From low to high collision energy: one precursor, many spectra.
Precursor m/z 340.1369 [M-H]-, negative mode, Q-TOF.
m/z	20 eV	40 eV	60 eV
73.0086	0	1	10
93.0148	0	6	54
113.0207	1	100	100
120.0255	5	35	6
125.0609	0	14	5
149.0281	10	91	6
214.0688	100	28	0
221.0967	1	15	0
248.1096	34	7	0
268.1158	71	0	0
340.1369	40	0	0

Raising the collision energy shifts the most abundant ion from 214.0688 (C10H10F2NO2-) to 113.0207 (C6H3F2-).
1. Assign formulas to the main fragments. 268.1158 C14H16F2NO2-, 248.1096 C14H15FNO2-, 214.0688 C10H10F2NO2-, 149.0281 C8H4FNO-, 125.0609 C7H9O2-, 120.0255 C7H3FN-, 113.0207 C6H3F2-, 93.0148 C6H2F-
2. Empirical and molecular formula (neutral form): C17H21F2NO4
3. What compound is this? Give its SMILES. O=C(O)CCN(Cc1cccc(F)c1F)C(=O)CC1CCOCC1
